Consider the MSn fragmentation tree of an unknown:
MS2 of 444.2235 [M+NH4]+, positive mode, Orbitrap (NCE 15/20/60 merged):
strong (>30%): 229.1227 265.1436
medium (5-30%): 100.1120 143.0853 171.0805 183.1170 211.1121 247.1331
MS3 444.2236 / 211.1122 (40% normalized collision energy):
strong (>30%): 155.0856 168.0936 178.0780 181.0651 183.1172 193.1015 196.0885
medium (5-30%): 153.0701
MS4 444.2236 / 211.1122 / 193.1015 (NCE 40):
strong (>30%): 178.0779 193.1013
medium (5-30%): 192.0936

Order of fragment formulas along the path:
C21H34NO9+, minus C6H19NO8 gives C15H15O+, minus H2O gives C15H13+
{"formula": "C21H30O9", "smiles": "C=C1C(=O)OC2C1CCC(C)(O)C1CC(OC3OC(CO)C(O)C(O)C3O)C(=C)C21"}
